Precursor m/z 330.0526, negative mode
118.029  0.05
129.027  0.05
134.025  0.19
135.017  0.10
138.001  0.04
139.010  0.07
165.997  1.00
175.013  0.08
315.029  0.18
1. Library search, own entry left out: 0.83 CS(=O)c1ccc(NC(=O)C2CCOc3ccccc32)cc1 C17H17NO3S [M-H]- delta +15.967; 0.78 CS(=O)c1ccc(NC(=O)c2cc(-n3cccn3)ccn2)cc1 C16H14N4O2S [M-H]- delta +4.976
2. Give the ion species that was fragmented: [M-H]-
3. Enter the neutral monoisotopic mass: 331.0602
4. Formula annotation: C13H12F3N3O2S
5. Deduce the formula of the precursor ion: C13H11F3N3O2S-
6. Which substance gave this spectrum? N-(3-methanesulfinylphenyl)-2-[3-(trifluoromethyl)-1H-pyrazol-1-yl]acetamide
7. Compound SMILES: CS(=O)c1cccc(NC(=O)Cn2ccc(C(F)(F)F)n2)c1
8. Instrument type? Bruker timsTOF Pro 2
9. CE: 40 eV
10. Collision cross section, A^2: 194.7
